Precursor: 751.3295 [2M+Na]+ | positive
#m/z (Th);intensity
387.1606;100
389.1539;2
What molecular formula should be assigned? C21H21FN4O
Instrument: Bruker timsTOF Pro 2
Collision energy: stepped 20/40/60 eV
Collision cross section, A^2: 270.1
